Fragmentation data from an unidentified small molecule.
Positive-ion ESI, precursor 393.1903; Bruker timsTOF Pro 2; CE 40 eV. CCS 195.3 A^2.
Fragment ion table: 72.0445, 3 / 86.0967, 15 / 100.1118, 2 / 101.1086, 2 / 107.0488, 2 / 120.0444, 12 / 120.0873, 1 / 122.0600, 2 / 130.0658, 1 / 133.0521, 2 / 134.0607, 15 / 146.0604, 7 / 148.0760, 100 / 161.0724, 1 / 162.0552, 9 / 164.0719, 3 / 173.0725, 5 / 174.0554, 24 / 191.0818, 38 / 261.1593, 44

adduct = [M+Na]+
precursor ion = C20H26N4NaO3+
formula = C20H26N4O3
rdbe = 10
name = 4-[(5-cyclopropyl-1,2,4-oxadiazol-3-yl)methyl]-N-(pentan-3-yl)-3,4-dihydro-2H-1,4-benzoxazine-2-carboxamide
smiles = o1nc(CN2CC(C(=O)NC(CC)CC)Oc3ccccc32)nc1C1CC1
